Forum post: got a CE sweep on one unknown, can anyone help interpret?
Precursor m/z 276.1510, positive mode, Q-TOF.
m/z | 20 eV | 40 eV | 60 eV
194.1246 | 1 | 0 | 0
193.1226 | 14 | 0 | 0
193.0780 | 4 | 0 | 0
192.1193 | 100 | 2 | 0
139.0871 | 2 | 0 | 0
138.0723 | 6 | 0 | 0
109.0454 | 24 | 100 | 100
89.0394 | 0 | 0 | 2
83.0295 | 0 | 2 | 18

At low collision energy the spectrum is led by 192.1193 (C12H15FN+); at high energy, 109.0454 (C7H6F+) takes over.
Which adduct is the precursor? [M+H]+. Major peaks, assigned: 192.1193 C12H15FN+, 109.0454 C7H6F+. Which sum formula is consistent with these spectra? C15H18FN3O. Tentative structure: Cc1nnc(CN(Cc2ccc(F)cc2)CC2CC2)o1.
